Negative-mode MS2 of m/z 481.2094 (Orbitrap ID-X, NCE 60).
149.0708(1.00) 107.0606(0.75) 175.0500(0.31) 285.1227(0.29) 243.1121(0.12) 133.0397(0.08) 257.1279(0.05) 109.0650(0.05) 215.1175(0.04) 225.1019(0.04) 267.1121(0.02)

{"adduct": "[M+HCOO]-", "candidate_formulas": "C24H28N4O4 (+0.3 ppm), C13H31ClF2N8O4 (-3.0 ppm), C27H27F3N2 (-3.3 ppm); 71 CHNOPSFCl formulas within 5 ppm", "formula": "C24H28N4O4", "groups": "amide, benzene ring", "smiles": "CC(=O)Nc1cccc(NC(=O)C2CCC(C(=O)Nc3cccc(NC(C)=O)c3)CC2)c1"}
